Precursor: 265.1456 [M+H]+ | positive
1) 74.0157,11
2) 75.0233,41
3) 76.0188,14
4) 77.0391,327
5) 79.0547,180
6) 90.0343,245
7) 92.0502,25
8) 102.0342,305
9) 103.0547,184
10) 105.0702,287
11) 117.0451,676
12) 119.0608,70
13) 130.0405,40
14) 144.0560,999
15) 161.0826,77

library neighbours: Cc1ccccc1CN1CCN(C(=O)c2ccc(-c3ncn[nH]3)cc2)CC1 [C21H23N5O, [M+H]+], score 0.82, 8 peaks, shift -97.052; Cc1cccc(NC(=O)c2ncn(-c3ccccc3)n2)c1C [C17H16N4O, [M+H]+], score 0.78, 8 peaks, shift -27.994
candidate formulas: C13H17FN4O (-1.2 ppm), C16H16N4 (+3.1 ppm), C8H17F5N4 (+3.7 ppm), C8H20N6O2S (+5.6 ppm); 14 CHNOPSFCl formulas within 10 ppm
formula: C16H16N4
diagnostic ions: 77.0391 = phenyl
smiles: CC(Nc1nc(N)nc2ccccc12)c1ccccc1
name: N4-(1-phenylethyl)quinazoline-2,4-diamine
instrument: Bruker timsTOF Pro 2
collision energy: 60 eV
